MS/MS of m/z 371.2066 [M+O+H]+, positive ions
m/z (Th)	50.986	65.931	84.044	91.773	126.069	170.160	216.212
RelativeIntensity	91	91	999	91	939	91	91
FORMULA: C20H26N4O2
SMILES: COC1CC(c2nnc3n2CCC3)N(C(=O)Cc2cc(C)ccc2C)C1
INSTRUMENT: Bruker timsTOF Pro 2
COLLISION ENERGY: 60 eV
CCS: 189.1
